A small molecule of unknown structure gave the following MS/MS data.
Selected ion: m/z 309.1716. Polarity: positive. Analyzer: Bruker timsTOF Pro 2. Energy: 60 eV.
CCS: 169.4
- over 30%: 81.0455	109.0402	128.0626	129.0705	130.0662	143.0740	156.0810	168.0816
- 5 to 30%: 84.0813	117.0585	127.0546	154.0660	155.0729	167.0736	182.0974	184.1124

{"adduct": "[M+H]+", "formula": "C18H20N4O", "smiles": "O=C(Cc1ncc[nH]1)N1CCCCC1c1cc2ccccc2[nH]1", "name": "2-(1H-imidazol-2-yl)-1-[2-(1H-indol-2-yl)piperidin-1-yl]ethan-1-one"}
